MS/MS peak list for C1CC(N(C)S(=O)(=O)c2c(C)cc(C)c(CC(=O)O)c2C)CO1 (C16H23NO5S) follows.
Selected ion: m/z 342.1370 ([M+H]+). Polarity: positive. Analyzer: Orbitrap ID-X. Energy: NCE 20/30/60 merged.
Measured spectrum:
{"peak_mz": [84.080, 91.054, 105.070, 131.085, 135.080, 149.096, 159.080, 177.091], "RelativeIntensity": [71, 23, 19, 41, 23, 26, 29, 100], "label": ["C5H10N+", "C7H7+", "", "C10H11+", "C9H11O+", "C10H13O+", "C11H11O+", "C11H13O2+"]}
